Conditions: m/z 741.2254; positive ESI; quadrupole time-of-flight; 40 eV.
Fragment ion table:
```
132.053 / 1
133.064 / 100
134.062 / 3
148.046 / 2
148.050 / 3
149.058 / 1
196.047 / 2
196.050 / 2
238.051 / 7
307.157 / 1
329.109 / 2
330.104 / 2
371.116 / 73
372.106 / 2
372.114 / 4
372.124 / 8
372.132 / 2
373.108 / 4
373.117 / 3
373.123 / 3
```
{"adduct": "[2M+H]+", "formula": "C18H18N4O3S", "smiles": "CC(=O)N1c2ccc(S(=O)(=O)Nc3cccc4cn[nH]c34)cc2CC1C"}
